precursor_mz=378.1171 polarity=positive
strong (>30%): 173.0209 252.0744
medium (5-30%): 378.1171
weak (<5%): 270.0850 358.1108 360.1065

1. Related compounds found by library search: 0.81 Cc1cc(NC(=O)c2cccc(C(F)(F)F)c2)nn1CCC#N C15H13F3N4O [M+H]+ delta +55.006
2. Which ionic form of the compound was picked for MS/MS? [M+H]+
3. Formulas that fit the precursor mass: C17H14F3N5O2 (-0.4 ppm), C14H27Cl2FNO3P (+2.3 ppm), C20H13F2N5O (+2.7 ppm), C13H21FN5O3PS (+3.0 ppm), C12H17F2N7O3S (+4.4 ppm); 59 CHNOPSFCl formulas within 5 ppm
4. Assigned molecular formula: C17H14F3N5O2
5. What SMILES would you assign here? Cc1cc(NC(=O)c2cccc(C(F)(F)F)c2)n(-c2nc(=O)cc(C)[nH]2)n1
6. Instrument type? Orbitrap ID-X
7. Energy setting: NCE 30%
